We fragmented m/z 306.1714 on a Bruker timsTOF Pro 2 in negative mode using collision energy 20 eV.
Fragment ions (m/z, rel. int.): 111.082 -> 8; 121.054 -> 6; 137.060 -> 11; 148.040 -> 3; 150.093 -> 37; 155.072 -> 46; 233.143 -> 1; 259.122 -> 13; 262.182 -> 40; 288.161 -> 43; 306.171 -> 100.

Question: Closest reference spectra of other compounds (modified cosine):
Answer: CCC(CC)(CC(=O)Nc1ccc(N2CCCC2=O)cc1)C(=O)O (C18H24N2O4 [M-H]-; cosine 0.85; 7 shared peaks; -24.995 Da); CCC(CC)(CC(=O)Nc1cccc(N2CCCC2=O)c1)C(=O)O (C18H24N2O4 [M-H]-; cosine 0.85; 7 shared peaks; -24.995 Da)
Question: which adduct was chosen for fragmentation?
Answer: [M-H]-
Question: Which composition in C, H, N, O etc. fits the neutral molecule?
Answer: C17H25NO4
Question: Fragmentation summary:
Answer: 288.161 C17H22NO3-; 262.182 C16H24NO2-; 259.122 C15H17NO3-; 155.072 C8H11O3-; 150.093 C9H12NO-
Question: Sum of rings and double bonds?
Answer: 6
Question: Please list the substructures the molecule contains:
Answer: carboxylic acid, amide, benzene ring
Question: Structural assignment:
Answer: CCOc1cc(NC(=O)CC(CC)(CC)C(=O)O)ccc1C
